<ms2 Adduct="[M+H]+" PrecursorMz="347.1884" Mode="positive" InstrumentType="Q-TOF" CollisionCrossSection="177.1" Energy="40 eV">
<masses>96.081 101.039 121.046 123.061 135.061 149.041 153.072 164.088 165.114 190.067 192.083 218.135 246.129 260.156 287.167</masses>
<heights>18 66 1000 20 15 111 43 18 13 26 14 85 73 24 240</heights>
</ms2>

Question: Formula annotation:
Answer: C18H23FN4O2
Question: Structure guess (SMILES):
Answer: COC(C)(C(=O)N1CCCC(Cn2cncn2)C1)c1ccccc1F
